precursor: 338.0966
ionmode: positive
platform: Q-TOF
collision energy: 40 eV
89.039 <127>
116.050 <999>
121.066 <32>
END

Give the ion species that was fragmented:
[M+H]+
Candidate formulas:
C18H15N3O2S (+2.4 ppm), C17H17ClFNO3 (+3.6 ppm), C11H12FN9OS (+7.0 ppm), C11H20N3O5PS (+9.5 ppm), C8H16F4N5O3P (-10.0 ppm); 86 CHNOPSFCl formulas within 10 ppm
Provide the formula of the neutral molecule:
C18H15N3O2S
Annotate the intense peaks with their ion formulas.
121.066 C8H9O+, 116.050 C8H6N+, 89.039 C7H5+
What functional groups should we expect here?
methoxy; nitrile; thioether; benzene ring
Q: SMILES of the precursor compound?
COc1cccc(Cc2nnc(SCc3ccc(C#N)cc3)o2)c1
